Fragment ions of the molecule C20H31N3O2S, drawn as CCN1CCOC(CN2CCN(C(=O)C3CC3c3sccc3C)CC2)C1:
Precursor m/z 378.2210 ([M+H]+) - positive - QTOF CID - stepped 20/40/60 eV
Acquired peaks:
30-100%:
165.0374 [C9H9OS+]; 378.2211 [C20H32N3O2S+]
5-30%:
128.1073 [C7H14NO+]; 131.0495; 132.0566; 137.0424 [C8H9S+]; 150.0140; 214.1920 [C11H24N3O+]
